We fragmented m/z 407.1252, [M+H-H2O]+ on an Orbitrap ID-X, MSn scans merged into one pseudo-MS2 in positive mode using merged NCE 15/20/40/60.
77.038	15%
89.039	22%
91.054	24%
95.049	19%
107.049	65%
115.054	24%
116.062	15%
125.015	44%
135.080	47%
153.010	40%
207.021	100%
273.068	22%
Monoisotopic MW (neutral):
424.1289
Based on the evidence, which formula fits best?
C21H25ClO7
Assigned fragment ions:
207.021 C11H8ClO2+, 153.010 C8H6ClO+, 135.080 C9H11O+, 125.015 C7H6Cl+, 107.049 C7H7O+
Substructure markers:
125.015 = chlorobenzyl; 107.049 = hydroxybenzyl; 91.054 = benzyl/tropylium; 77.038 = phenyl
Which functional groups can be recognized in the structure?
alcohol; benzene ring; aryl chloride
Give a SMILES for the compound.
CCOc1ccc(Cc2cc(C3(O)OC(CO)C(O)C(O)C3O)ccc2Cl)cc1
Exam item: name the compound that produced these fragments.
Dapagliflozin impurity
